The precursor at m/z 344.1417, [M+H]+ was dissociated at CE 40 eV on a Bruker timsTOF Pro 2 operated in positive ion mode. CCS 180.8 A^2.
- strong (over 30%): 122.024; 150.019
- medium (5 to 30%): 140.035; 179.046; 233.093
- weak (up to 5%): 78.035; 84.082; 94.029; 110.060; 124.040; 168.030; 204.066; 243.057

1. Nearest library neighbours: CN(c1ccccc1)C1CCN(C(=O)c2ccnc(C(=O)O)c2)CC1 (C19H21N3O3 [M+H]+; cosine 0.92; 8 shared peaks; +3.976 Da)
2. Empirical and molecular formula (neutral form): C18H18FN3O3
3. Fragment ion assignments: 233.093 C12H13N2O3+, 179.046 C8H7N2O3+, 168.030 C10H4N2O+, 150.019 C7H4NO3+, 84.082 C5H10N+
4. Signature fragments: 84.082 = tetrahydropyridinium (piperidine type)
5. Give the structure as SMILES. O=C(O)c1ccc(C(=O)N2CCC(Nc3ccc(F)cc3)CC2)nc1
6. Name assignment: 6-{4-[(4-fluorophenyl)amino]piperidine-1-carbonyl}pyridine-3-carboxylic acid
